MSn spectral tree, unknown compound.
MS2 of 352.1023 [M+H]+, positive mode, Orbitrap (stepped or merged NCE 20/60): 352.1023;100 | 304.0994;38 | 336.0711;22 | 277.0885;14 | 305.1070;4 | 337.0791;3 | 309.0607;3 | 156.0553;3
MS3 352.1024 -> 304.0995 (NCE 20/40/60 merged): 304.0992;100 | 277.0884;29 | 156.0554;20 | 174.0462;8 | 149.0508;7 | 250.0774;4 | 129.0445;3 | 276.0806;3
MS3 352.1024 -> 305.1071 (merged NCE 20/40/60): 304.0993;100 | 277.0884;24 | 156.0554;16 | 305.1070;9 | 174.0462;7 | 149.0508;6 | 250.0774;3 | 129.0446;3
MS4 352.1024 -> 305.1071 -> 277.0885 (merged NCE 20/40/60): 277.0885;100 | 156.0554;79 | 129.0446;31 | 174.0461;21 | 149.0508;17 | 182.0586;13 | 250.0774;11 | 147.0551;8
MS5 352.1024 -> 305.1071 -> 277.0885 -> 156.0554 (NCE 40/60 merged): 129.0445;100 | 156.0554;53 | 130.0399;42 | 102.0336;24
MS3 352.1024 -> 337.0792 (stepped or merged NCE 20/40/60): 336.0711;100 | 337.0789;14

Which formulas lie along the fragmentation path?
C18H15FN5S+ -(CH4S)-> C17H11FN5+
C18H15FN5S+ -(CH3S)-> C17H12FN5+ -(CH2N)-> C16H10FN4+
C18H15FN5S+ -(CH3)-> C17H12FN5S+
Predicted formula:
C18H14FN5S
Propose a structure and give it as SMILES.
CSc1nn(-c2ccccc2)c2ncnc(Nc3ccc(F)cc3)c12
